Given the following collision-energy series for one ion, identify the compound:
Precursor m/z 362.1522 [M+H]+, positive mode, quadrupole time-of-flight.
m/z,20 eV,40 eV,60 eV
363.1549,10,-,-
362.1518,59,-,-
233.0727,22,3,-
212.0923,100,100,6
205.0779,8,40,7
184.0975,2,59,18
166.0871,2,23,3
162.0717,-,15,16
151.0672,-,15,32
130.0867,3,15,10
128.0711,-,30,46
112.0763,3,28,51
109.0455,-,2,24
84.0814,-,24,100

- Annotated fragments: 233.0727 C12H10FN2O2+; 205.0779 C11H10FN2O+; 151.0672 C8H8FN2+; 130.0867 C6H12NO2+; 128.0711 C6H10NO2+; 112.0763 C6H10NO+; 109.0455 C7H6F+; 84.0814 C5H10N+
- From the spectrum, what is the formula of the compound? C18H20FN3O4
- SMILES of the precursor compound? Cc1ccc(-c2noc(CCC(=O)N3CCCC(C(=O)O)C3)n2)cc1F
